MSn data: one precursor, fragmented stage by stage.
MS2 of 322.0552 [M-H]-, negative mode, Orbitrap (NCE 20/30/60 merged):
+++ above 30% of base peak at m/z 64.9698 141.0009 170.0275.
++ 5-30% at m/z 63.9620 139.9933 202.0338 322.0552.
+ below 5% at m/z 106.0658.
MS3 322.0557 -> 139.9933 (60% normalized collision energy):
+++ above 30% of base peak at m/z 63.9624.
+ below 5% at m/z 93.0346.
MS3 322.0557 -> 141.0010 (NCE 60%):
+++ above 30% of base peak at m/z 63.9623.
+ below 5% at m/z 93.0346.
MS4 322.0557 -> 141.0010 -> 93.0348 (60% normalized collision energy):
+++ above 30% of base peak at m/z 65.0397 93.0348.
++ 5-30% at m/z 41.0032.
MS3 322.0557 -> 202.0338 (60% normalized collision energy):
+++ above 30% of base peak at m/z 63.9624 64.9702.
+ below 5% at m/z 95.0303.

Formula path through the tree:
C15H13FNO4S- -(C9H9FNO2)-> C6H4O2S-
C15H13FNO4S- -(C9H8FNO2)-> C6H5O2S- -(OS)-> C6H5O-
C15H13FNO4S- -(C7H4O2)-> C8H9FNO2S-
Molecular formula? C15H14FNO4S
Proposed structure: CN(Cc1ccc(F)cc1)S(=O)(=O)c1ccc(C(=O)O)cc1
